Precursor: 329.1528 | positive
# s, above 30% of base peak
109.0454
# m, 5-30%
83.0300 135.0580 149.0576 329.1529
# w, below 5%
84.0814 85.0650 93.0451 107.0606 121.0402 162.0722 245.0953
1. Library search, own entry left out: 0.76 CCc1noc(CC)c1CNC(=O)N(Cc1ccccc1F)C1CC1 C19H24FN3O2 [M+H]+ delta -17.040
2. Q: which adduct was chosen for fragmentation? [M+H]+
3. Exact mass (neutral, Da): 328.1448
4. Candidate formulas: C16H17FN6O (+2.2 ppm), C23H20O2 (-2.5 ppm), C12H22F2N2O6 (+2.8 ppm), C16H25O5P (+4.8 ppm), C17H22F2O4 (-9.4 ppm); 50 CHNOPSFCl formulas within 10 ppm
5. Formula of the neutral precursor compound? C16H17FN6O
6. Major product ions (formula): 245.0953 C11H10FN6+, 162.0722 C10H9FN+, 109.0454 C7H6F+, 84.0814 C5H10N+
7. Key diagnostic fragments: 109.0454 = fluorobenzyl
8. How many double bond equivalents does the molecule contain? 11
9. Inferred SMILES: Fc1cccc(CN(CC2CCCO2)c2ccc3nnnn3n2)c1
10. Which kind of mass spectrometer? Bruker timsTOF Pro 2
11. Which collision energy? 40 eV
12. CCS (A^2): 179.6
